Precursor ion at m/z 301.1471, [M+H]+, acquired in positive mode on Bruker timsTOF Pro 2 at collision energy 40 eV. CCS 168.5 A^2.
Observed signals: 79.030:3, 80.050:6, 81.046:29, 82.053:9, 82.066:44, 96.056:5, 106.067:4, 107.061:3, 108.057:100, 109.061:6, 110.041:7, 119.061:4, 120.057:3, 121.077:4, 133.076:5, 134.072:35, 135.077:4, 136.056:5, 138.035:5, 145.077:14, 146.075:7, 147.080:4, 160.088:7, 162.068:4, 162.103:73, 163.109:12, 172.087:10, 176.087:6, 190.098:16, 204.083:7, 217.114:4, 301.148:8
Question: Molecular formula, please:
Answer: C16H17FN4O
Question: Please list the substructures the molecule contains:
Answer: amide, aniline nitrogen, benzene ring, piperidine, aryl fluoride
Question: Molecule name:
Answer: N-(2-fluorophenyl)-1-(pyrazin-2-yl)piperidine-4-carboxamide
Question: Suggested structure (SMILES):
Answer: O=C(Nc1ccccc1F)C1CCN(c2cnccn2)CC1
